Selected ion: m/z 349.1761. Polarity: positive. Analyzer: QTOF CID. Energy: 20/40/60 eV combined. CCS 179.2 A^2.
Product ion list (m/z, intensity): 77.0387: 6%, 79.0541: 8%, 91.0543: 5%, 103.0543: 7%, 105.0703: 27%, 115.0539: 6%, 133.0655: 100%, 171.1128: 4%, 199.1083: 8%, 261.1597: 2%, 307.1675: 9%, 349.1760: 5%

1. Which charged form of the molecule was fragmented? [M+H]+
2. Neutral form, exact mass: 348.1685
3. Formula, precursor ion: C18H25N2O5+
4. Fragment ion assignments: 307.1675 C16H23N2O4+; 199.1083 C9H15N2O3+; 133.0655 C9H9O+; 105.0703 C8H9+; 79.0541 C6H7+
5. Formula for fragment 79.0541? C6H7+
6. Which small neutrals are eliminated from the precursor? C2H2O (ketene) to 307.1675
7. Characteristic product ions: 91.0543 = benzyl/tropylium, 77.0387 = phenyl
8. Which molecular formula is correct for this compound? C18H24N2O5
9. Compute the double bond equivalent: 8
10. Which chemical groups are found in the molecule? carboxylic acid, amide, benzene ring, morpholine
11. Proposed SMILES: CCc1ccccc1C(=O)N1CCOC(CN(CC(=O)O)C(C)=O)C1
